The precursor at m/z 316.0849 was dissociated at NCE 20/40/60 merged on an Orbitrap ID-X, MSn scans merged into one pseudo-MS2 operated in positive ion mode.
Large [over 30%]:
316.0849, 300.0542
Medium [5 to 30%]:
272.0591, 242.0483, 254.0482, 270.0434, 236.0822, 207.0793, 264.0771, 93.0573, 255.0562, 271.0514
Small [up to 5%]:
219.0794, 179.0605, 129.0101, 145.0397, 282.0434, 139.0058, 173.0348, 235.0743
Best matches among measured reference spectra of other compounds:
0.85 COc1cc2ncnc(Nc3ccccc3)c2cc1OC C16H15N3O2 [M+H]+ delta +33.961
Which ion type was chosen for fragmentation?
[M+H]+
Exact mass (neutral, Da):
315.0775
Formula:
C16H14ClN3O2
Interpreted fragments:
300.0542 C15H11ClN3O2+; 272.0591 C14H11ClN3O+; 242.0483 C13H9ClN3+
Name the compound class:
Organoheterocyclic compounds > Diazanaphthalenes > Benzodiazines
What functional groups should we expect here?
methoxy, aniline nitrogen, benzene ring, pyrimidine, aryl chloride
Which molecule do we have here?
Tyrphostin
2D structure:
c1(Nc2ncnc3cc(OC)c(OC)cc23)cccc(Cl)c1
